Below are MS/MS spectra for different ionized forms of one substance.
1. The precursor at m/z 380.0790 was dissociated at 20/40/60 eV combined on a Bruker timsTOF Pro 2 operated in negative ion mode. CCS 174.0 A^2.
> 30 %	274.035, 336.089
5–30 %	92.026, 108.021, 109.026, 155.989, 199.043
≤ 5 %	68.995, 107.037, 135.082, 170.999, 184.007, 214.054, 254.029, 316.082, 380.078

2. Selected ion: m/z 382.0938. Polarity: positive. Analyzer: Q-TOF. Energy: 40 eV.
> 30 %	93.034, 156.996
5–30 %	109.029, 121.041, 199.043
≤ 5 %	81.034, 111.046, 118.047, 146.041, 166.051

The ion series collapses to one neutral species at 381.0863 from 380.0790 as [M-H]-; 381.0865 from 382.0938 as [M+H]+.
formula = C15H18F3NO5S
fragments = from the [M-H]- precursor, 336.089 C14H17F3NO3S-; 274.035 C11H10F2NO3S-; 199.043 C9H11O3S-; 155.989 C6H4O3S-; 109.026 C4H4F3-
smiles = CC(C)Oc1ccc(S(=O)(=O)N2CCC(C(=O)O)(C(F)(F)F)C2)cc1
